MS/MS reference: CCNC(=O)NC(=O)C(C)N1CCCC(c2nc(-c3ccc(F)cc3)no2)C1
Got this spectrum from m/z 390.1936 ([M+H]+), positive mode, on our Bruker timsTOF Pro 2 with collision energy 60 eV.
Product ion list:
{81.071, 3.5}, {82.066, 17.6}, {84.081, 3.2}, {94.066, 5.8}, {95.030, 2.9}, {96.082, 7.0}, {108.082, 9.3}, {110.097, 100.0}, {113.072, 6.7}, {135.036, 2.8}, {138.092, 10.3}, {149.052, 8.6}, {153.103, 10.7}, {163.031, 3.9}, {163.068, 14.6}, {181.098, 7.1}
Ion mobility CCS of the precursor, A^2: 202.2
